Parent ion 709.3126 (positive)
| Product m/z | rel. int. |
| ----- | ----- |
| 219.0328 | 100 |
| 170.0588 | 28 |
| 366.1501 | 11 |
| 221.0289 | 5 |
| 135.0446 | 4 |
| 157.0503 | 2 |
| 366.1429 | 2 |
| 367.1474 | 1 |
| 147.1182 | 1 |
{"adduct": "[2M+Na]+", "neutral_mass": "343.1606", "formula": "C20H25NO2S", "fragments": "366.1501 C20H25NNaO2S+, 219.0328 C9H10NNaO2S+, 170.0588 C9H9NNaO+", "rdbe": "9", "smiles": "CC(C)(C)c1ccc(CS(=O)CCC(=O)Nc2ccccc2)cc1", "instrument": "Bruker timsTOF Pro 2", "collision_energy": "60 eV", "ccs": "267.0"}
